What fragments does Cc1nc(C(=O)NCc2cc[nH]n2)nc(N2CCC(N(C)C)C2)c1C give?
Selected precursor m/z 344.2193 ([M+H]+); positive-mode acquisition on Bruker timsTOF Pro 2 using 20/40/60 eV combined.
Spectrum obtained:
> 30 %:
344.2199 [C17H26N7O+]
5–30 %:
81.0447 [C4H5N2+]; 134.0724 [C7H8N3+]; 148.0875 [C8H10N3+]; 150.1033 [C8H12N3+]; 174.1032 [C10H12N3+]; 179.0931 [C8H11N4O+]; 189.1143 [C10H13N4+]; 191.0932 [C9H11N4O+]; 201.1138 [C11H13N4+]; 204.1371; 219.1247 [C11H15N4O+]; 273.1459 [C13H17N6O+]; 299.1618 [C15H19N6O+]
≤ 5 %:
176.1159; 271.1310 [C13H15N6O+]
Collision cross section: 186.7
